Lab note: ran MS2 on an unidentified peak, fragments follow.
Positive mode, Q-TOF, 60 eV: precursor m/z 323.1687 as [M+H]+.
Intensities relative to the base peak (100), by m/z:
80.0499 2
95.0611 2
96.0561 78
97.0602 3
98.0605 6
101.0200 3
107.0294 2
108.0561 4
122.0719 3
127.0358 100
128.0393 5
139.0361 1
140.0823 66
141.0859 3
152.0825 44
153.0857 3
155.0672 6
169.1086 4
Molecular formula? C16H20F2N4O. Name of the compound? [2-(3,4-difluorophenyl)propan-2-yl]({5H,6H,8H,9H-[1,2,4]triazolo[4,3-d][1,4]oxazepin-3-yl}methyl)amine. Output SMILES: CC(C)(NCc1nnc2n1CCOCC2)c1ccc(F)c(F)c1.
